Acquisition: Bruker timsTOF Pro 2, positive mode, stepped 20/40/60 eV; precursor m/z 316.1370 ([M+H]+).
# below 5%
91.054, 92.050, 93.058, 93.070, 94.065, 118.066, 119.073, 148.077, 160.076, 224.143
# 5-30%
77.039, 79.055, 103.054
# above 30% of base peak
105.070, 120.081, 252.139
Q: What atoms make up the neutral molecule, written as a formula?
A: C18H21NO2S
Q: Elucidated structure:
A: Cc1ccc(CC(=O)Nc2cccc(CS(C)=O)c2C)cc1
Q: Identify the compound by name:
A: N-[3-(methanesulfinylmethyl)-2-methylphenyl]-2-(4-methylphenyl)acetamide
